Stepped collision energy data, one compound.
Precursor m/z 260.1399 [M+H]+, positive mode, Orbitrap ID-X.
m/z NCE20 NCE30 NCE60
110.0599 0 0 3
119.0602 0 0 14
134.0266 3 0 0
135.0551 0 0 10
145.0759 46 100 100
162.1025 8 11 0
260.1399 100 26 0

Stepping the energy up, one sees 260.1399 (C14H18N3O2+) lose its lead to 145.0759 (C9H9N2+).
Question: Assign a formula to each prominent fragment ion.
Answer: 162.1025 C9H12N3+; 145.0759 C9H9N2+; 119.0602 C7H7N2+
Question: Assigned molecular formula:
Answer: C14H17N3O2
Question: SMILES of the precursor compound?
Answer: Cc1cccc2nc(CNC(=O)C3CCOC3)cn12
